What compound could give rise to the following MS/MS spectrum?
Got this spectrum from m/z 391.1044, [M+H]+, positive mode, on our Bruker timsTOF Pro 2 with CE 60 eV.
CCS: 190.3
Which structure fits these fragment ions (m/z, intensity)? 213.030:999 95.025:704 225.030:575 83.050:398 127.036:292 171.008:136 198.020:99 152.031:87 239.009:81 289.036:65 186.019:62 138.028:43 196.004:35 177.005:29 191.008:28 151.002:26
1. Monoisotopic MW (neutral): 390.0962
2. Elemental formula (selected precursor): C18H17F2N4O2S+
3. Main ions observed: 289.036 C13H7F2N4S+, 239.009 C10H5F2N2OS+, 213.030 C9H7F2N2S+, 198.020 C9H6F2NS+, 83.050 C5H7O+
4. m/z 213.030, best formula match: C9H7F2N2S+
5. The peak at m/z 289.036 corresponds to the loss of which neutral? C5H10O2
6. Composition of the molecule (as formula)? C18H16F2N4O2S
7. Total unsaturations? 12
8. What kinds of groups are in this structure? amide, benzene ring, pyrazole, thiazole, aryl fluoride
9. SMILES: O=C(Nc1nc(-c2c(F)cccc2F)cs1)c1ccn(C2CCOCC2)n1
